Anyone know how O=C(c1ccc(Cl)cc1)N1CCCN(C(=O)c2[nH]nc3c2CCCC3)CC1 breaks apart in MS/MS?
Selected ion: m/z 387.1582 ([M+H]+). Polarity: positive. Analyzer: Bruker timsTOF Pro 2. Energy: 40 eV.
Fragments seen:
strong (>30%): 149.0718 138.9952
medium (5-30%): 239.0951
weak (<5%): 196.0533 111.0001
Ion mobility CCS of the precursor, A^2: 195.0
